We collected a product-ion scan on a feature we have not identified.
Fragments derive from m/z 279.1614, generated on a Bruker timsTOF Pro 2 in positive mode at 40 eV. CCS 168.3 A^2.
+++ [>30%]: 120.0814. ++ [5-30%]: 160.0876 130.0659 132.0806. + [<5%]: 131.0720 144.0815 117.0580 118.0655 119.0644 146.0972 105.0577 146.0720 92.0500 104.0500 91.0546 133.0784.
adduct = [M+H]+
formula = C17H18N4
smiles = Cc1ccc(C#N)c(N2CCCC(c3ccncc3)C2)n1
name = 6-methyl-2-[3-(pyridin-4-yl)piperidin-1-yl]pyridine-3-carbonitrile
